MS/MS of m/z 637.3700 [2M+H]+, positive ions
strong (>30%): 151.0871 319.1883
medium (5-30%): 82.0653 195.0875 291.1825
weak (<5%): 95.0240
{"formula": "C15H22N6O2", "rdbe": "8", "smiles": "CC(C)Cn1cc(C(=O)N2CCC(O)(Cn3ccnn3)C2)cn1", "instrument": "Bruker timsTOF Pro 2", "collision_energy": "40 eV", "ccs": "257.1"}
